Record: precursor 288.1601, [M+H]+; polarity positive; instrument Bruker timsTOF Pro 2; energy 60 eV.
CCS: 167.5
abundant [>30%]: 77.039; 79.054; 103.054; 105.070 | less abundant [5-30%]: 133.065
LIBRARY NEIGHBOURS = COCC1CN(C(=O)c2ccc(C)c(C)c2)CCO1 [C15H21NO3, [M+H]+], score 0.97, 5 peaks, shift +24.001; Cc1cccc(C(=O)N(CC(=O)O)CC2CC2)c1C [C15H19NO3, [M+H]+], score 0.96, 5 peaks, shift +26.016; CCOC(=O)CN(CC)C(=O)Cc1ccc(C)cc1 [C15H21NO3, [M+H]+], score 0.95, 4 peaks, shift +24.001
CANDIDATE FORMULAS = C9H23ClFN5O2 (+1.4 ppm), C17H21NO3 (+2.4 ppm), C14H25NO3S (-9.4 ppm); 16 CHNOPSFCl formulas within 10 ppm
FORMULA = C17H21NO3
FRAGMENTS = 133.065 C9H9O+, 105.070 C8H9+, 103.054 C8H7+, 79.054 C6H7+, 77.039 C6H5+
SMILES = Cc1cc(C)cc(C(=O)OCC2CC(=O)N(C3CC3)C2)c1
NAME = (1-cyclopropyl-5-oxopyrrolidin-3-yl)methyl 3,5-dimethylbenzoate
